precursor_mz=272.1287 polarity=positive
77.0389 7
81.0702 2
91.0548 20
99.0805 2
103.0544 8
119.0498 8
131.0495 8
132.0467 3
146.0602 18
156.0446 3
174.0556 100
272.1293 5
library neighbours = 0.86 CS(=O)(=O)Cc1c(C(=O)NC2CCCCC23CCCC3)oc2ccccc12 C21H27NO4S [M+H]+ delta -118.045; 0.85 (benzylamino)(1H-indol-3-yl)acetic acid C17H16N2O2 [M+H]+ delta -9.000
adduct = [M+H-CH3OH]+
candidate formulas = C17H21NO4 (+1.9 ppm), C18H17N5 (-2.5 ppm), C12H22ClN5O2 (+4.7 ppm), C18H22FNS (+6.4 ppm); 23 CHNOPSFCl formulas within 10 ppm
formula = C17H21NO4
diagnostic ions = 77.0389 = phenyl
rdbe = 8
smiles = COCc1c(C(=O)NC2(C)CCOCC2)oc2ccccc12
instrument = Bruker timsTOF Pro 2
collision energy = stepped 20/40/60 eV
ccs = 163.9
